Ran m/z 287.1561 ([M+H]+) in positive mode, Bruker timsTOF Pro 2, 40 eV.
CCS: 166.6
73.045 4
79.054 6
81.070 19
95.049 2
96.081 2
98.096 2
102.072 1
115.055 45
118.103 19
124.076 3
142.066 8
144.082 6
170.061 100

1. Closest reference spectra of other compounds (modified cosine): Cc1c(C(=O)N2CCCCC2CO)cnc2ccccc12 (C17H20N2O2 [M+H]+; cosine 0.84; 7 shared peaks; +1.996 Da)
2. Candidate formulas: C17H19FN2O (+2.4 ppm), C12H25F2O3P (-7.4 ppm), C10H16F2N8 (+7.8 ppm); 20 CHNOPSFCl formulas within 10 ppm
3. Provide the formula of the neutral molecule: C17H19FN2O
4. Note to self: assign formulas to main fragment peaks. 170.061 C11H8NO+; 142.066 C7H9FNO+; 118.103 C6H13FN+; 81.070 C6H9+; 79.054 C6H7+
5. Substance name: 3-(fluoromethyl)-1-(5-phenyl-1H-pyrrole-2-carbonyl)piperidine
6. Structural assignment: C1CC(CF)CN(C(=O)c2ccc(-c3ccccc3)[nH]2)C1
